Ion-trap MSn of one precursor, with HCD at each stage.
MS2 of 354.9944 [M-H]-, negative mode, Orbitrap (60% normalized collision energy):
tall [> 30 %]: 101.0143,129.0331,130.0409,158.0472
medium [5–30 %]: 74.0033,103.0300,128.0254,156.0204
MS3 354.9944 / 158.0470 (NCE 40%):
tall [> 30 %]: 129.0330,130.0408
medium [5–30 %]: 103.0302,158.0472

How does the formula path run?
C14H8BrN6O-, minus C7H4BrNO gives C7H4N5-
1. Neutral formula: C14H9BrN6O
2. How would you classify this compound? Benzenoids > Benzene and substituted derivatives > N-phenylureas
3. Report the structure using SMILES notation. c1cc(C#N)c2n[nH]nc2c1NC(=O)Nc1ccccc1Br
